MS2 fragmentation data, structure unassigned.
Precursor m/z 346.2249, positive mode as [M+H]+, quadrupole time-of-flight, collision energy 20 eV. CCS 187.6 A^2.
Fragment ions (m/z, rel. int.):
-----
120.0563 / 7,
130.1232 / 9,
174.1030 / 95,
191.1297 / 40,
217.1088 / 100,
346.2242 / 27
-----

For [M+H]+ the neutral molecule weighs 346.2249 - 1.0073 = 345.2176.
Candidates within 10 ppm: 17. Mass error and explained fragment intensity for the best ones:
C9H29FN9O2P +3.0 ppm, 100%
C18H27N5O2 +3.3 ppm, 100%
C17H31NO6 +7.2 ppm, 59%
Rather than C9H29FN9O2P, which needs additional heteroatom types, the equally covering C18H27N5O2 is selected (+3.3 ppm, RDBE 8).
Reading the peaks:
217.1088 C11H13N4O+, loss of C7H15NO
191.1297 C10H15N4+, loss of C8H13NO2
174.1030 C10H12N3+, loss of C8H16N2O2
130.1232 C7H16NO+, loss of C11H12N4O
120.0563 C6H6N3+, loss of C12H22N2O2
Compound: COCC1(CNC(=O)NC(c2nnc3ccccn23)C(C)C)CCC1; Formula: C18H27N5O2
The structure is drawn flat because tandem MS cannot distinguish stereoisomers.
